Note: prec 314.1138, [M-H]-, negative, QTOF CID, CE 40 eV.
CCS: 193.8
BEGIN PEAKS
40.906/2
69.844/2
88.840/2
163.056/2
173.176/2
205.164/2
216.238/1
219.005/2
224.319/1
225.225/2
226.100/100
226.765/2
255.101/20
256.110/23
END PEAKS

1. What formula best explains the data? C16H17N3O4
2. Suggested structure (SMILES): C1CN(C(=O)c2cccc(C(=O)O)c2)CCC1c1nc(C)no1
